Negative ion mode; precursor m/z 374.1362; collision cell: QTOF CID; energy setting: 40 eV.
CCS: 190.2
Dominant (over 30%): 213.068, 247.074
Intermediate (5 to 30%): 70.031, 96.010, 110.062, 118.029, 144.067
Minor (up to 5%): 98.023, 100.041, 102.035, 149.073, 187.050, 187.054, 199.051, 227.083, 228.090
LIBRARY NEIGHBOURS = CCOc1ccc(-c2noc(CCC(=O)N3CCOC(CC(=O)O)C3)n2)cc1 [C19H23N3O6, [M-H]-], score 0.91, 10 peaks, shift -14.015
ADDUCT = [M-H]-
FORMULA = C18H21N3O6
FRAGMENTS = 213.068 C12H9N2O2-; 144.067 C6H10NO3-; 110.062 C6H8NO-; 96.010 C4H2NO2-; 70.031 C3H4NO-
GROUPS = carboxylic acid, amide, methoxy, benzene ring, morpholine
SMILES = COc1ccc(-c2noc(CCC(=O)N3CCOC(CC(=O)O)C3)n2)cc1
